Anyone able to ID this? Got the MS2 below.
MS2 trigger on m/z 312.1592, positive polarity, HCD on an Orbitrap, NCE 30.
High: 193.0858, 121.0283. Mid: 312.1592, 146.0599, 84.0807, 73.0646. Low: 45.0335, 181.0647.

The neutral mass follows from [M+H]+ as 312.1592 - 1.0073 = 311.1519 Da.
Even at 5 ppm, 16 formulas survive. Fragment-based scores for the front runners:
C9H19F2N7O3 +0.6 ppm, 72%
C19H21NO3 -0.7 ppm, 100%
C10H23FN5O3P -1.1 ppm, 73%
C11H23ClFN5O2 -1.6 ppm, 73%
C16H22FNO4 -4.4 ppm, 99%
Record: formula C19H21NO3; mass accuracy -0.7 ppm; RDBE 10; chosen by fragment support.
Explained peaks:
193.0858 C11H13O3+, loss of C8H9N
146.0599 C9H8NO+, loss of C10H14O2
121.0283 C7H5O2+, loss of C12H17NO
73.0646 C4H9O+, loss of C15H13NO2
45.0335 C2H5O+, loss of C17H17NO2
Substructures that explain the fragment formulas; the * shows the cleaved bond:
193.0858 *C(=O)c1ccc(OCCOCC)cc1
146.0599 *C(=O)N1CCc2ccccc21
121.0283 *Oc1ccc(C(*)=O)cc1
73.0646 *CCOCC
Annotated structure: 1-[4-(2-ethoxyethoxy)benzoyl]indoline (C19H21NO3), CCOCCOc1ccc(C(=O)N2CCc3ccccc32)cc1
